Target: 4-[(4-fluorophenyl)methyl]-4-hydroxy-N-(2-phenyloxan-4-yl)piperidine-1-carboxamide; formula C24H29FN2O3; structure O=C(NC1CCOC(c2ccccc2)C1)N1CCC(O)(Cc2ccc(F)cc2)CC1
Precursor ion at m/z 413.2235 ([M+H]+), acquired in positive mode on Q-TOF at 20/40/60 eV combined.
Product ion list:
strong (>30%): 117.0707 192.1193 [C12H15FN+] 236.1099 [C13H15FNO2+] 309.1617 [C16H22FN2O3+] 413.2246 [C24H30FN2O3+]
medium (5-30%): 91.0551 109.0456 [C7H6F+] 115.0551 128.0628 143.0864 147.0614 [C10H8F+] 149.0769 [C10H10F+] 161.0969 163.0925 [C11H12F+] 175.0926 [C12H12F+] 218.0984 [C13H13FNO+] 235.1247 [C13H16FN2O+] 253.1357 [C13H18FN2O2+] 279.1509 [C15H20FN2O2+] 291.1517 [C16H20FN2O2+]
